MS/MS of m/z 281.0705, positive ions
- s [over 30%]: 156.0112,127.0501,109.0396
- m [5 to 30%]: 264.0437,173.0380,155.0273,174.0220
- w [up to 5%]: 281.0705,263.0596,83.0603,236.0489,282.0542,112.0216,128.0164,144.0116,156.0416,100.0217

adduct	[M+H]+
neutral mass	280.0630
formula	C11H12N4O3S
fragments	264.0437 C11H10N3O3S+; 263.0596 C11H11N4O2S+; 173.0380 C6H9N2O2S+; 156.0112 C6H6NO2S+; 155.0273 C6H7N2OS+; 109.0396 C5H5N2O+
smiles	Cc1cc(C(=O)NCc2nc(C)c(C(=O)O)s2)n[nH]1
instrument	Orbitrap ID-X
collision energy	NCE 30%
